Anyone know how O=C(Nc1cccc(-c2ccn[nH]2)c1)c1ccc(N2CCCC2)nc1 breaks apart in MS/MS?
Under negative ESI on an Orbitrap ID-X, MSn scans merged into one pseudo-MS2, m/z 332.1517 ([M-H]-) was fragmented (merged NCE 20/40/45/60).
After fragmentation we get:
peak_mz, int, assignment
184.0515, 100, C10H6N3O-
332.1517, 61, C19H18N5O-
41.9983, 27, CNO-
141.0458, 6, C9H5N2-
